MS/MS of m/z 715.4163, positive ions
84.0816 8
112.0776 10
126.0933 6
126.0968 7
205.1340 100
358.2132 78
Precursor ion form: [2M+H]+
Best-fit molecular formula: C20H27N3O3
Annotate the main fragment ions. 358.2132 C20H28N3O3+, 205.1340 C12H17N2O+, 126.0933 C7H12NO+, 112.0776 C6H10NO+, 84.0816 C5H10N+
Characteristic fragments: 84.0816 = tetrahydropyridinium (piperidine type)
Structure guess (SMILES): CC(NC(=O)C1CCC1)C(=O)N1CCC(C(=O)Nc2ccccc2)CC1
Instrument: Bruker timsTOF Pro 2
Energy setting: 20/40/60 eV combined
Collision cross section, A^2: 267.7
